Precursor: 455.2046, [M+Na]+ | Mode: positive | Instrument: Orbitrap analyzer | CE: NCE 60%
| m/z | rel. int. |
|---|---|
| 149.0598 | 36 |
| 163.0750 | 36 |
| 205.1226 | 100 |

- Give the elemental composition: C24H32O7
- Elemental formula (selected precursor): C24H32NaO7+
- Determine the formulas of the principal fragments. 205.1226 C13H17O2+; 163.0750 C10H11O2+; 149.0598 C9H9O2+
- Structural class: Hydrolyzable tannins
- Pathway, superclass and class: Shikimates and Phenylpropanoids / Lignans
- Best-matching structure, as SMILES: COc1cc2c(c(OC)c1OC)-c1c(cc(OC)c(OC)c1OC)CC(C)(O)C(C)C2
- Name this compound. Schisandrin
- Main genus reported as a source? Schisandra
